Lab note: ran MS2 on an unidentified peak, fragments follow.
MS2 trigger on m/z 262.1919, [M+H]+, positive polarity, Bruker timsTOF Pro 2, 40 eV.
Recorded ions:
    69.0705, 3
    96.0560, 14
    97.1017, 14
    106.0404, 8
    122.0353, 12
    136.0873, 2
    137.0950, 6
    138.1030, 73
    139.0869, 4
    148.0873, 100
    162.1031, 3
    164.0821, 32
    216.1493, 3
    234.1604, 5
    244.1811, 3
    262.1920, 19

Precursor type [M+H]+; M(neutral) = 262.1919 - 1.0073 = 261.1846 Da.
Got 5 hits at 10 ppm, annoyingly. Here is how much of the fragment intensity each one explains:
C15H23N3O +2.0 ppm, 99%
C12H24FN3O2 -2.4 ppm, 5%
C13H28NO2P -4.4 ppm, 5%
C8H20FN9 +7.9 ppm, 40%
Flag: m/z 244.1811 has no C8H20FN9-derived formula; C15H23N3O gives C15H22N3+.
The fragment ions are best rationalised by C15H23N3O (delta +2.0 ppm, RDBE 6).
Interpreting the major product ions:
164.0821 C8H10N3O+, loss of C7H14
148.0873 C8H10N3+, loss of C7H14O
138.1030 C7H12N3+, loss of C8H12O
97.1017 C7H13+, loss of C8H11N3O
96.0560 C4H6N3+, loss of C11H18O
Everything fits CC(C)(C(=O)Nc1cc2n(n1)CCCC2)C1CCC1, a C15H23N3O molecule.
